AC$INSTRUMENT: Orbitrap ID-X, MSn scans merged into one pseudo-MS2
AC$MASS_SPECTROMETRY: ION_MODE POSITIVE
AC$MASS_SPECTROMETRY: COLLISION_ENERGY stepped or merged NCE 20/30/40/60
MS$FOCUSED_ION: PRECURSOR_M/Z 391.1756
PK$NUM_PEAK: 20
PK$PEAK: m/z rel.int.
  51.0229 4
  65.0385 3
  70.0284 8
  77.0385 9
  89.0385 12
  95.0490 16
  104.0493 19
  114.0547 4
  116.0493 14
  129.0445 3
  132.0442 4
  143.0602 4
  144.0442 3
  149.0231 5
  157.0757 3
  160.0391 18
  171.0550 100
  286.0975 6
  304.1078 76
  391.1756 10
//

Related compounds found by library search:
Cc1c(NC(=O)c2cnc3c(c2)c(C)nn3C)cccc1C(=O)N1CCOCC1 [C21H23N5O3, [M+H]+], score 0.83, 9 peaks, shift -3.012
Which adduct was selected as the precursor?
[M+H]+
What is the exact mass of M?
390.1692
From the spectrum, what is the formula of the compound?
C22H22N4O3
Main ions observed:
304.1078 C18H14N3O2+, 171.0550 C10H7N2O+, 104.0493 C7H6N+
Parent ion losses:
C4H9NO (morpholine) to 304.1078
Which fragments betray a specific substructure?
77.0385 = phenyl
What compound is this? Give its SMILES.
Cc1c(NC(=O)c2cnn(-c3ccccc3)c2)cccc1C(=O)N1CCOCC1
